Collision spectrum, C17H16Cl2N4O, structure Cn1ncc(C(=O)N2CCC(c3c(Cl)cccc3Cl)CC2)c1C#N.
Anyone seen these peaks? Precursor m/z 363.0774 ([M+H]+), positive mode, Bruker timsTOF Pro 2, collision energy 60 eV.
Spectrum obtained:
78.0348  4; 115.0548  4; 128.0625  4; 134.0356  100; 141.0706  2; 142.0783  3; 143.0863  5; 149.0157  2; 150.0234  2; 158.9771  11; 163.0316  2
Collision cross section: 184.3
